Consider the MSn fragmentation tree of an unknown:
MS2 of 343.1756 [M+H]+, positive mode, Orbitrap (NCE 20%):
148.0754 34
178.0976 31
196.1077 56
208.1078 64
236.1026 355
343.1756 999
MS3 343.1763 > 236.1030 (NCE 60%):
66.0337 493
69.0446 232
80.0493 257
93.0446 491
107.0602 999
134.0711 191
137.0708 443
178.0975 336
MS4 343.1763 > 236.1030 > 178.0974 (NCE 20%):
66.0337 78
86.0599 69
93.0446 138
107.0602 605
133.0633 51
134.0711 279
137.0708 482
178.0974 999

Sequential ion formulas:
C18H23N4O3+ -(C7H9N)-> C11H14N3O3+ -(C2H2O2)-> C9H12N3O+
Q: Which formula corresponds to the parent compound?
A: C18H22N4O3
Q: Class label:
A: Anilides
Q: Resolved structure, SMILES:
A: Cc1cc(=O)n(CC(=O)N(C)c2ccccc2)c(N2CCOCC2)n1
Q: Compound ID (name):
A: N-METHYL-2-[4-METHYL-2-(MORPHOLIN-4-YL)-6-OXO-1,6-DIHYDROPYRIMIDIN-1-YL]-N-PHENYLACETAMIDE
